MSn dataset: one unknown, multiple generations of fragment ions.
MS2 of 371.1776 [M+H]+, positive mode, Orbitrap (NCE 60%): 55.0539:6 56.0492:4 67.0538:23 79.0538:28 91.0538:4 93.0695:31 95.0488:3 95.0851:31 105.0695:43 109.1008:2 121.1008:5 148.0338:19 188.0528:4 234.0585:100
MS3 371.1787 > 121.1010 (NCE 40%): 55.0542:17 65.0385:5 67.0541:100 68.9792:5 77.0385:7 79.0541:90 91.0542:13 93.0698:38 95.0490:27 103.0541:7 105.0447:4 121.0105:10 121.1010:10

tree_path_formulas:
C21H27N2O2S+ -(C12H14N2O2S)-> C9H13+
1. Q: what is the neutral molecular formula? C21H26N2O2S
2. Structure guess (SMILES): Cc1ccc(Cc2nc(C(=O)NC3CCOC4(CCCC4)C3)cs2)cc1
